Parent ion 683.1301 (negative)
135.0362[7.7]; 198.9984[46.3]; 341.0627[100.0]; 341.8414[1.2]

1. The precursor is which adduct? [2M-H]-
2. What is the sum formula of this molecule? C14H15FN2O5S
3. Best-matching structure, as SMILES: N#Cc1ccc(S(=O)(=O)NCC2(C(=O)O)CCOCC2)cc1F
4. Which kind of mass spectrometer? Bruker timsTOF Pro 2
5. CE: 20/40/60 eV combined
6. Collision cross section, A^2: 238.6
